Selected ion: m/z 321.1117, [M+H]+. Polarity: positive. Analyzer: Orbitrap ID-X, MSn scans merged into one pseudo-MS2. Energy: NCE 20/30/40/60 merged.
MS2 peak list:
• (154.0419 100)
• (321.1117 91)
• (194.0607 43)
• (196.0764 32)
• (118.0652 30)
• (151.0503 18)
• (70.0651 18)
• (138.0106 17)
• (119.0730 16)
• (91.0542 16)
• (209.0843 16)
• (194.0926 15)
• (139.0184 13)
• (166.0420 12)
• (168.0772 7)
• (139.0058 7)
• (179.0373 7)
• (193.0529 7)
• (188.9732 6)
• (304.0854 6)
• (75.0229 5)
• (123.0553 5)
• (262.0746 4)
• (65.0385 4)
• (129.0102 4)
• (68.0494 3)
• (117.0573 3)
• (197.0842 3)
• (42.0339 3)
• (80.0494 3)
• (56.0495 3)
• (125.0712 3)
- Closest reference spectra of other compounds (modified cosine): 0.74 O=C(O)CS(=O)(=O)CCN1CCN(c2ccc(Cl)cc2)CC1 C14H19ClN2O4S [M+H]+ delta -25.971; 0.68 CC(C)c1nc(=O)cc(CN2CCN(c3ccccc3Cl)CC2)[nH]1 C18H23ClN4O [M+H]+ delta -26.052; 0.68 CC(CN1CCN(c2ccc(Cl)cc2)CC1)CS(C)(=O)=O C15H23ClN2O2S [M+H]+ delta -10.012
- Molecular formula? C15H17ClN4O2
- Fragment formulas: 209.0843 C11H14ClN2+; 194.0926 C9H12N3O2+; 154.0419 C8H9ClN+; 151.0503 C7H7N2O2+; 138.0106 C7H5ClN+; 119.0730 C8H9N+; 118.0652 C8H8N+; 70.0651 C4H8N+
- Canonical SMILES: O=c1cc(CN2CCN(c3ccc(Cl)cc3)CC2)[nH]c(=O)[nH]1
